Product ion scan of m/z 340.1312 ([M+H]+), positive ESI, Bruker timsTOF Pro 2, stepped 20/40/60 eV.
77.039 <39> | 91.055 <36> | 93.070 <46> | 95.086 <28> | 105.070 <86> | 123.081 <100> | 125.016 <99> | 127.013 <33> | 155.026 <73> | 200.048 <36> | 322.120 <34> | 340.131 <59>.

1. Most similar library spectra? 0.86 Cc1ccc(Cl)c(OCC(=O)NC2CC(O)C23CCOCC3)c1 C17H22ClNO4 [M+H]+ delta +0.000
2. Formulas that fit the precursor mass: C17H22ClNO4 (+0.6 ppm), C16H22NO5P (+1.1 ppm), C15H18F5NO2 (-5.4 ppm), C8H21ClF3N7S (+5.7 ppm), C14H21F3NO3P (+8.3 ppm); 61 CHNOPSFCl formulas within 10 ppm
3. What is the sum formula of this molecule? C17H22ClNO4
4. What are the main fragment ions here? 125.016 C7H6Cl+; 123.081 C8H11O+; 105.070 C8H9+
5. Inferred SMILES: Cc1cc(Cl)ccc1OCC(=O)NC1CC(O)C12CCOCC2
